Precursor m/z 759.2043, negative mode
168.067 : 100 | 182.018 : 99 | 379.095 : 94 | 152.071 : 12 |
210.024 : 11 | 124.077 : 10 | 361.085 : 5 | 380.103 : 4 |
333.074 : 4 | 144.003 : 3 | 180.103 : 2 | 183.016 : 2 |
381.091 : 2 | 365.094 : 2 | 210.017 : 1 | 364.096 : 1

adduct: [2M-H]-
formula: C17H18ClFN4O3
smiles: Cc1c(C(=O)NC2CCC(C(=O)O)CC2)nnn1-c1ccc(F)c(Cl)c1
instrument: Bruker timsTOF Pro 2
collision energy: 60 eV
ccs: 267.5
